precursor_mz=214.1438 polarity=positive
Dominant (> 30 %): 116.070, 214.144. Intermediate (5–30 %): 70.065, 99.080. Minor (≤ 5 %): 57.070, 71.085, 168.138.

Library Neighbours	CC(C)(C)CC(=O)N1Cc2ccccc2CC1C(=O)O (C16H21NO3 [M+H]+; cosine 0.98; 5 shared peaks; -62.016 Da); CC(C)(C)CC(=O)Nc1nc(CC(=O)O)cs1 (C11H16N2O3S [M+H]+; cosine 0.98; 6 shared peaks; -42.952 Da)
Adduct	[M+H]+
Formula	C11H19NO3
Fragments	116.070 C5H10NO2+, 99.080 C6H11O+, 71.085 C5H11+, 70.065 C4H8N+, 57.070 C4H9+
Smiles	CC(C)(C)CC(=O)N1CCCC1C(=O)O
Instrument	Orbitrap ID-X
Collision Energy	NCE 15
